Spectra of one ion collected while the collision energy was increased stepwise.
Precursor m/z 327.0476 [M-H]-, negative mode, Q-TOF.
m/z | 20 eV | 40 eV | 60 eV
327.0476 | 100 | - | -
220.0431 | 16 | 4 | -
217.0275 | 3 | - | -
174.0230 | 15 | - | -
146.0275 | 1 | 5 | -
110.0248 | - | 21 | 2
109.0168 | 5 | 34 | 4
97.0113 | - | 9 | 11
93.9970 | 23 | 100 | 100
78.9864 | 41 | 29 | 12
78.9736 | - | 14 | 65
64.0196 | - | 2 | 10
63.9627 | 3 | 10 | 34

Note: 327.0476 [C13H15N2O4S2-] is the top peak at low CE, replaced by 93.9970 [CH4NO2S-] once the energy is high.
Give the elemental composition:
C13H16N2O4S2
SMILES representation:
Cc1ccc(CNC(=O)c2ccc(CNS(C)(=O)=O)o2)s1
What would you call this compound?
5-(methanesulfonamidomethyl)-N-[(5-methylthiophen-2-yl)methyl]furan-2-carboxamide
